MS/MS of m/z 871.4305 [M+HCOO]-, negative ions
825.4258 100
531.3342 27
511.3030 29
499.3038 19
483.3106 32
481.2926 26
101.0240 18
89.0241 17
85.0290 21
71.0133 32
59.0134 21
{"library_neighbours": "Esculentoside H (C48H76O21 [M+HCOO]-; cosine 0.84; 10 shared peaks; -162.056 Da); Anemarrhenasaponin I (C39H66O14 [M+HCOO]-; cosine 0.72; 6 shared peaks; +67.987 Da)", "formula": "C42H66O16", "fragments": "825.4258 C42H65O16-; 499.3038 C30H43O6-; 483.3106 C30H43O5-; 101.0240 C4H5O3-; 89.0241 C3H5O3-; 85.0290 C4H5O2-; 71.0133 C3H3O2-; 59.0134 C2H3O2-", "neutral_losses": "CH2O2 (formic acid from the adduct) to 825.4258", "class": "Prenol lipids / Triterpenoids", "np_class": "Terpenoids / Triterpenoids / Oleanane triterpenoids", "name": "Esculentoside A", "smiles": "C12(C(=O)O)CCC(C)(C(=O)OC)CC1C1=CCC3C4(C)CC(O)C(OC5OCC(OC6OC(CO)C(O)C(O)C6O)C(O)C5O)C(C)(CO)C4CCC3(C)C1(C)CC2", "reported_from": "Phytolacca tetramera, Phytolacca americana, Phytolacca acinosa", "instrument": "Orbitrap ID-X", "collision_energy": "stepped or merged NCE 15/20/60"}
